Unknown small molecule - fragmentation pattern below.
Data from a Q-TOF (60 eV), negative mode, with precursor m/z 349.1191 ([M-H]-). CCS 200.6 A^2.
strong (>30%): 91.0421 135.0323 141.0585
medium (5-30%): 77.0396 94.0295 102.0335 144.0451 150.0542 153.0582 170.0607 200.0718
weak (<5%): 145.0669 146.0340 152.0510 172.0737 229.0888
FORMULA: C20H18N2O4
GROUPS: ester, amide, methoxy, benzene ring
SMILES: COC(=O)c1ccc(NC(=O)CCc2ncc(-c3ccccc3)o2)cc1
NAME: methyl 4-[3-(5-phenyl-1,3-oxazol-2-yl)propanamido]benzoate
